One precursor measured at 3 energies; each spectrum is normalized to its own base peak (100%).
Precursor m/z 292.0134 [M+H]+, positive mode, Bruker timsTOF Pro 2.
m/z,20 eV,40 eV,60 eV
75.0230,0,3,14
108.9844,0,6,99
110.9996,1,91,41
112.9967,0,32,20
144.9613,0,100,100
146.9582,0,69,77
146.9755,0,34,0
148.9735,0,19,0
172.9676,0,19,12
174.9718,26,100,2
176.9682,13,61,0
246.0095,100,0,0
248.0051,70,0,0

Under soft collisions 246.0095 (C10H10Cl2NO2+) leads; under hard collisions 144.9613 (C6H3Cl2+) leads.
Fragments	246.0095 C10H10Cl2NO2+, 174.9718 C7H5Cl2O+, 146.9755 C6H5Cl2+, 144.9613 C6H3Cl2+, 110.9996 C6H4Cl+, 108.9844 C6H2Cl+, 75.0230 C6H3+
Formula	C11H11Cl2NO4
Smiles	CC(NC(=O)COc1cc(Cl)cc(Cl)c1)C(=O)O
Name	(2R)-2-[2-(3,5-dichlorophenoxy)acetamido]propanoic acid
